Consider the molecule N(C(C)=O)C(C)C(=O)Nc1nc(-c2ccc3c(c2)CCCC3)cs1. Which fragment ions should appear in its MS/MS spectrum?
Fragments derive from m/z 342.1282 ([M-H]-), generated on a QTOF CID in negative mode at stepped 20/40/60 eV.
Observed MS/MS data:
dominant (30-100%): 229.081 [C13H13N2S-] 342.129 [C18H20N3O2S-]
intermediate (5-30%): 228.073 [C13H12N2S-] 266.131 300.120 [C16H18N3OS-]
minor (0-5%): 212.120 227.065 [C13H11N2S-]
Ion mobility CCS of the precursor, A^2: 195.1
